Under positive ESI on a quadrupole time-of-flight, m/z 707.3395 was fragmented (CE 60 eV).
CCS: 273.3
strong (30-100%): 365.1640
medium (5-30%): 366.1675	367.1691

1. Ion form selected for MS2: [2M+Na]+
2. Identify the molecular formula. C20H23FN2O2
3. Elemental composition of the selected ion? C40H46F2N4NaO4+
4. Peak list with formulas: 365.1640 C20H23FN2NaO2+
5. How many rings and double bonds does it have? 10
